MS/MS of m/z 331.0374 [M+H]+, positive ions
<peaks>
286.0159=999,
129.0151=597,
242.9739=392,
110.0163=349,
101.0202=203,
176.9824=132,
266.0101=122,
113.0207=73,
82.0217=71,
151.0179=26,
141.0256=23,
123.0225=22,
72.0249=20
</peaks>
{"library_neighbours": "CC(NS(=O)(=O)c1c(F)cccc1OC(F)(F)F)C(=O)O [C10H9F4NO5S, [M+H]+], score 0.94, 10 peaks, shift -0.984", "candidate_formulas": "C10H10F4N2O4S (+1.2 ppm), C7H11F5N2O5S (-2.3 ppm), C15H7F5O3 (-4.3 ppm), C16H8F2N2O2S (+8.1 ppm); 113 CHNOPSFCl formulas within 10 ppm", "formula": "C10H10F4N2O4S", "neutral_losses": "CH3NO (formamide (or NH3 + CO)) to 286.0159", "smiles": "CC(NS(=O)(=O)c1c(F)cccc1OC(F)(F)F)C(N)=O", "instrument": "Bruker timsTOF Pro 2", "collision_energy": "stepped 20/40/60 eV", "ccs": "167.0"}
